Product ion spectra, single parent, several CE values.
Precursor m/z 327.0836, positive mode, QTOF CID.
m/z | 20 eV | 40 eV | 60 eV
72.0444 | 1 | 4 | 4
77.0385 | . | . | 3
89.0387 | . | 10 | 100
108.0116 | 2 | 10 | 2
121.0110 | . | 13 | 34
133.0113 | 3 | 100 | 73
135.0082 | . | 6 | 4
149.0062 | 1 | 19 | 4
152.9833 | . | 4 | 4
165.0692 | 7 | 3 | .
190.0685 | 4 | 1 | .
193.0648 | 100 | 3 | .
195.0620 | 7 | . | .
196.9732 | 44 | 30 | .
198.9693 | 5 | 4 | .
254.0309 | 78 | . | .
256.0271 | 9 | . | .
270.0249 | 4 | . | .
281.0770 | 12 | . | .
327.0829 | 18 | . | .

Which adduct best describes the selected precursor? [M+H]+
Major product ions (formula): 281.0770 C13H17N2OS2+; 254.0309 C11H12NO2S2+; 196.9732 C8H5O2S2+; 133.0113 C8H5S+
Deduce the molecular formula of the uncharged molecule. C14H18N2O3S2
Structure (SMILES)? CCC(NS(=O)(=O)c1cc2ccccc2s1)C(=O)N(C)C
